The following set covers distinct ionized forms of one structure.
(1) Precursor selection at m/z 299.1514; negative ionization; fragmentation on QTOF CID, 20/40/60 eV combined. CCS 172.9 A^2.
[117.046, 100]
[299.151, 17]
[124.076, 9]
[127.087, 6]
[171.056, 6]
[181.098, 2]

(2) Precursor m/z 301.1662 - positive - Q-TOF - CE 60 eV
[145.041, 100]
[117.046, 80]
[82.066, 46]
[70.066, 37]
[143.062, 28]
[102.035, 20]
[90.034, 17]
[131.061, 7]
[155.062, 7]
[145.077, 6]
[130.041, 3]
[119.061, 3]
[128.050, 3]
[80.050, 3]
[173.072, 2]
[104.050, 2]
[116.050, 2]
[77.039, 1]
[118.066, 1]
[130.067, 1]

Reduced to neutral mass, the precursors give 300.1587 from 299.1514 as [M-H]-; 300.1589 from 301.1662 as [M+H]+.
FORMULA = C16H20N4O2
FRAGMENTS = from the [M-H]- precursor, 171.056 C10H7N2O-; 127.087 C6H11N2O-; 124.076 C7H10NO-; 117.046 C7H5N2-
SMILES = CNC(=O)C1CCCN1CCC(=O)Nc1ccccc1C#N
